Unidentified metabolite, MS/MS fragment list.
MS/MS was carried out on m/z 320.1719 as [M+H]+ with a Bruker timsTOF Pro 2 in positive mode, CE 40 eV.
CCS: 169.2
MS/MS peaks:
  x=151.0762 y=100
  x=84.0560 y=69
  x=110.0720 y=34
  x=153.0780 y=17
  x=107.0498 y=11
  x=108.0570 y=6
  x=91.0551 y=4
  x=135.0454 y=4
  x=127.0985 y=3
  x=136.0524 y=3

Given [M+H]+, one obtains M = 320.1719 - 1.0073 = 319.1646 Da.
The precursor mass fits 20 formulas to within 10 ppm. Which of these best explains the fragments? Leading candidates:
C15H21N5O3 +0.6 ppm, 100%
C12H22FN5O4 -3.0 ppm, 100%
C10H22ClN9O +3.3 ppm, 100%
C9H22N9O2P +3.8 ppm, 100%
C15H26FNO3S +9.0 ppm, 100%
Candidate C15H21N5O3 preferred (+0.6 ppm, RDBE 8); candidates such as C12H22FN5O4 achieve the same coverage only with more heteroatom kinds.
Interpretation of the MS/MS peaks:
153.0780 C6H9N4O+, loss of C9H13NO2
151.0762 C9H11O2+, loss of C6H11N5O
110.0720 C5H8N3+, loss of C10H14N2O3
107.0498 C7H7O+, loss of C8H15N5O2; hydroxybenzyl
84.0560 C3H6N3+, loss of C12H16N2O3
Substructure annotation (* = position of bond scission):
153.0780 *C(=O)NC(C)c1nncn1C
151.0762 *Cc1ccc(OC)c(OC)c1
110.0720 *C(C)c1nncn1C
84.0560 *c1nncn1C
All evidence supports C15H21N5O3 with the connectivity COc1ccc(CNC(=O)NC(C)c2nncn2C)cc1OC.
